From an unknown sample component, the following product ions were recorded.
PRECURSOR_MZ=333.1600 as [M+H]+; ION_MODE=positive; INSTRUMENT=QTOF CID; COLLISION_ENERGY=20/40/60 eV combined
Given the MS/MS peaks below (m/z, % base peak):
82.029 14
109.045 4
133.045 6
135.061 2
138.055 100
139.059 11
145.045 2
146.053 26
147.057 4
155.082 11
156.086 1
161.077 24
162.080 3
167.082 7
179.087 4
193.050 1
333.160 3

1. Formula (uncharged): C18H21FN2O3
2. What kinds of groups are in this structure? amide; benzene ring; aryl fluoride
3. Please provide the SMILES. CCc1onc(C)c1C(=O)NCC1CCOC1c1ccc(F)cc1
